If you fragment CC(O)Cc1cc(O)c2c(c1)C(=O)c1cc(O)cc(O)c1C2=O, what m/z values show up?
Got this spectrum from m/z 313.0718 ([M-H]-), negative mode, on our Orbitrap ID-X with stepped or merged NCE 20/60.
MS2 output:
mz:195.0447 ab:0.03 (C13H7O2-)
mz:224.0474 ab:0.07 (C14H8O3-)
mz:225.0552 ab:0.03 (C14H9O3-)
mz:240.0422 ab:0.17 (C14H8O4-)
mz:268.0369 ab:0.58 (C15H8O5-)
mz:269.0447 ab:0.05 (C15H9O5-)
mz:295.0601 ab:0.02 (C17H11O5-)
mz:313.0701 ab:1.00 (C17H13O6-)
